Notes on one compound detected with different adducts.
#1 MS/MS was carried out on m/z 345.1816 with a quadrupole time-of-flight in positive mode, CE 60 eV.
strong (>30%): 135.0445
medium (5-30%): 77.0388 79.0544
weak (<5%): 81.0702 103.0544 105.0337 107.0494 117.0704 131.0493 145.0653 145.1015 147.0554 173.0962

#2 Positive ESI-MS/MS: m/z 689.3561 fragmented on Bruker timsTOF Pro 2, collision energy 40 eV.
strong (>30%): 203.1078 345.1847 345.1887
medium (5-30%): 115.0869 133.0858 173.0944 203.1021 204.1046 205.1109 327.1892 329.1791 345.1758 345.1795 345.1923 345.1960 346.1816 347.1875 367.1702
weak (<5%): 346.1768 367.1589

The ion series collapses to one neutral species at 344.1743 from 345.1816 as [M+H]+, 344.1744 from 689.3561 as [2M+H]+.
Predicted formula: C19H24N2O4
Formula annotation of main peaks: from the [M+H]+ precursor, 135.0445 C8H7O2+; 131.0493 C9H7O+; 105.0337 C7H5O+; 79.0544 C6H7+; 77.0388 C6H5+
Structure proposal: O=C1NCCCC1NC(=O)C1(c2ccc3c(c2)OCO3)CCCCC1
